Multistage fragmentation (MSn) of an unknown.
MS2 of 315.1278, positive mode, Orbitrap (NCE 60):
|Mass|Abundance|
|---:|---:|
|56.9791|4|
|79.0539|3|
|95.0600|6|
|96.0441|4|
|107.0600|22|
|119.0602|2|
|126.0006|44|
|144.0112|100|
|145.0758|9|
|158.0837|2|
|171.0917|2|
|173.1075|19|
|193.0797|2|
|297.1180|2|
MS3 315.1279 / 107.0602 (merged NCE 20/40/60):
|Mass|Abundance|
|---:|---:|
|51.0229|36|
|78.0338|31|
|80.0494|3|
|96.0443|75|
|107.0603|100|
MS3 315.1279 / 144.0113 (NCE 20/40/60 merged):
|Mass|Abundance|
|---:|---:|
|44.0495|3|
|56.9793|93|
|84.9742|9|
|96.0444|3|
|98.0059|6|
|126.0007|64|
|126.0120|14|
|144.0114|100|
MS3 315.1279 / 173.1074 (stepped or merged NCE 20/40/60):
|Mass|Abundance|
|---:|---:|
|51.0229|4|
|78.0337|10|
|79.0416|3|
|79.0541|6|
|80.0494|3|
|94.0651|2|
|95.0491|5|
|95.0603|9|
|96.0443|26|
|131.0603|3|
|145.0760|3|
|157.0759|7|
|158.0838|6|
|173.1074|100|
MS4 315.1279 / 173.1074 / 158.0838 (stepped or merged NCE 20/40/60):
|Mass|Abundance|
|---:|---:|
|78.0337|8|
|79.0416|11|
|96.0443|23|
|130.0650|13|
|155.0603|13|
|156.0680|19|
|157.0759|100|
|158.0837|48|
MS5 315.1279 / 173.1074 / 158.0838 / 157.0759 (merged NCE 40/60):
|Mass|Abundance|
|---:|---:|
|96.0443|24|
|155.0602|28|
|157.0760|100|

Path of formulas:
C16H19N4OS+, minus C10H12N2OS gives C6H7N2+
C16H19N4OS+, minus C5H6N2OS gives C11H13N2+, minus CH3 gives C10H10N2+, minus H gives C10H9N2+
1. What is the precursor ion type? [M+H]+
2. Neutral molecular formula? C16H18N4OS
3. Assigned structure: Cc1nc(C(=O)N2CCC3CN(c4ccccn4)CC32)cs1
4. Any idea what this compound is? 2-[1-(2-methyl-1,3-thiazole-4-carbonyl)-octahydropyrrolo[2,3-c]pyrrol-5-yl]pyridine
